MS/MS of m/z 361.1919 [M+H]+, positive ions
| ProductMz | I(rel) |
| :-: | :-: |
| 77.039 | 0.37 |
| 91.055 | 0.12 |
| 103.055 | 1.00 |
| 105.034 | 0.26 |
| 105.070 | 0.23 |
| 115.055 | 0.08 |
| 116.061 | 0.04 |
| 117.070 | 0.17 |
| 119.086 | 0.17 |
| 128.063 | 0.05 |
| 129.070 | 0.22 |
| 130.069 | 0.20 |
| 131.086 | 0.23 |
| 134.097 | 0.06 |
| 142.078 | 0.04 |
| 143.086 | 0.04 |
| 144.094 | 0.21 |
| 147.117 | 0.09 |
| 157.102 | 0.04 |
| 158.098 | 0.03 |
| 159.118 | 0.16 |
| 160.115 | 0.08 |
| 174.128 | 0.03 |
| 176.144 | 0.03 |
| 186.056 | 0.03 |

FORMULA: C23H24N2O2
FRAGMENTS: 144.094 C11H12+, 131.086 C10H11+, 129.070 C10H9+, 119.086 C9H11+, 117.070 C9H9+, 105.070 C8H9+, 103.055 C8H7+, 77.039 C6H5+
GROUPS: amide, benzene ring
SMILES: CC(C)c1cccc2c1CCN(C(=O)Cc1coc(-c3ccccc3)n1)C2
NAME: 2-(2-phenyl-1,3-oxazol-4-yl)-1-[5-(propan-2-yl)-1,2,3,4-tetrahydroisoquinolin-2-yl]ethan-1-one
INSTRUMENT: Bruker timsTOF Pro 2
COLLISION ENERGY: 60 eV
CCS: 196.6
